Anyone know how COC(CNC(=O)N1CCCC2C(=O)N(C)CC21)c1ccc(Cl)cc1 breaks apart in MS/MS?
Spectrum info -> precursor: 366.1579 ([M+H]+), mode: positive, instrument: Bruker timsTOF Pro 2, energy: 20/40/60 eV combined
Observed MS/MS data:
#m/z (Th),abundance,Ion
96.0450,5,C5H6NO+
96.0811,16,C6H10N+
99.0556,6,C4H7N2O+
111.0557,12,C5H7N2O+
113.0714,3,C5H9N2O+
124.0759,24,C7H10NO+
125.0730,11,C6H9N2O+
125.1075,4,C7H13N2+
126.0917,2,C7H12NO+
137.0714,3,C7H9N2O+
138.0915,3,C8H12NO+
152.0945,6,
153.1024,52,C8H13N2O+
155.1181,10,C8H15N2O+
181.0974,100,C9H13N2O2+
334.1321,41,C17H21ClN3O2+
CCS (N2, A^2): 192.6
